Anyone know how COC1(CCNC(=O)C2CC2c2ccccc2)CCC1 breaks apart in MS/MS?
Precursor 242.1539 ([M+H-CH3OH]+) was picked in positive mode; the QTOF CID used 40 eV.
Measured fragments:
77.0390	4 [C6H5+]
79.0551	10 [C6H7+]
81.0703	7 [C6H9+]
91.0549	13 [C7H7+]
115.0550	23 [C9H7+]
117.0705	56 [C9H9+]
127.0550	100 [C10H7+]
145.0656	49 [C10H9O+]
Collision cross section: 171.2
